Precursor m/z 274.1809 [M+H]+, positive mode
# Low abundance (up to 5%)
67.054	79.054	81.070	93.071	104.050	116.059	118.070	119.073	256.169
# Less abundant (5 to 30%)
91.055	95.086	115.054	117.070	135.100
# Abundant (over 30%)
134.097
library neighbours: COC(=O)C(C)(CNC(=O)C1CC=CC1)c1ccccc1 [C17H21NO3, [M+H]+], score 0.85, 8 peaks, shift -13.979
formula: C17H23NO2
neutral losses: H2O (water) to 256.169
smiles: O=C(CC1(O)CCCCC1)NC1(c2ccccc2)CC1
instrument: Bruker timsTOF Pro 2
collision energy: stepped 20/40/60 eV
ccs: 239.4
